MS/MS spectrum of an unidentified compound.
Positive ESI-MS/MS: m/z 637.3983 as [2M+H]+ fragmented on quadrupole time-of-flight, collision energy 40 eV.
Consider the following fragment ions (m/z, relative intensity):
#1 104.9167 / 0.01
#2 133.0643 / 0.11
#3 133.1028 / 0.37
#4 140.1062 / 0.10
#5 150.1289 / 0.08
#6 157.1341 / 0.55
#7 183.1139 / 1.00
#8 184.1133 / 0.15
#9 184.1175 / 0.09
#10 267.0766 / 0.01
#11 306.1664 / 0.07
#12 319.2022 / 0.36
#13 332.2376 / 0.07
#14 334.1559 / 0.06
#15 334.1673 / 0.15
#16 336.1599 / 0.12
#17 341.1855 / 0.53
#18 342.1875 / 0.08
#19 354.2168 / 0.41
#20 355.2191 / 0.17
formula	C18H26N2O3
smiles	N(C(C)=O)C(CC(=O)N1CCCCC1)c1ccccc1OCC
